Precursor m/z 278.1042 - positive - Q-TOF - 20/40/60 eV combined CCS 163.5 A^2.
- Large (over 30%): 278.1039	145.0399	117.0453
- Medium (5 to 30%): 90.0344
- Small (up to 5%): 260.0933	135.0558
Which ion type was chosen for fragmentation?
[M+H]+
Predicted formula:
C15H11N5O
Q: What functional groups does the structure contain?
amide; benzene ring; imidazole; pyrimidine
Molecular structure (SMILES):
O=C(Nc1nc2ccccc2[nH]1)c1cc2cccn2cn1
